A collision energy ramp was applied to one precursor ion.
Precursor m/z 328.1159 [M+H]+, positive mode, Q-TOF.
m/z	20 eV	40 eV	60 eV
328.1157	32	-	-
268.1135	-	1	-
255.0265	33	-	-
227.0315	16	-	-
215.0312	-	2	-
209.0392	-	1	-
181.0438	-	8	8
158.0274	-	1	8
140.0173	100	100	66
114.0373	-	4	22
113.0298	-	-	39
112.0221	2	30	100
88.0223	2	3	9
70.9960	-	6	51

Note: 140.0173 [C6H6NOS+] is the top peak at low CE, replaced by 112.0221 [C5H6NS+] once the energy is high.
{"formula": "C14H21N3O2S2", "smiles": "Cc1nc(C)c(C(=O)N2CSCC2C(=O)NC(C)(C)C)s1"}
